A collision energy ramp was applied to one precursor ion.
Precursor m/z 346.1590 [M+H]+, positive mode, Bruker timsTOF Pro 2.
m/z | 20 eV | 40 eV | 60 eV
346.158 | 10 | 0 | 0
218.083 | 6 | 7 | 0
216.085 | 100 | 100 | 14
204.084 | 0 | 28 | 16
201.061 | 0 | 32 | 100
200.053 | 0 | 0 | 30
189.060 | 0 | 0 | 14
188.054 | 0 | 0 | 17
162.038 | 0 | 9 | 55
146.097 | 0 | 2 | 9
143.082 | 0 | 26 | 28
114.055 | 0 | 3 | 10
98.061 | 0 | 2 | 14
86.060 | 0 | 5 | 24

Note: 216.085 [C13H14NS+] is the top peak at low CE, replaced by 201.061 [C12H11NS+] once the energy is high.
Determine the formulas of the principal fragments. 216.085 C13H14NS+; 204.084 C12H14NS+; 201.061 C12H11NS+; 200.053 C12H10NS+; 189.060 C11H11NS+; 188.054 C11H10NS+; 162.038 C9H8NS+; 143.082 C6H11N2O2+
Predicted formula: C18H23N3O2S
Write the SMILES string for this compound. CC(C)c1ccc(-c2ncc(CN3CCOC(C(N)=O)C3)s2)cc1
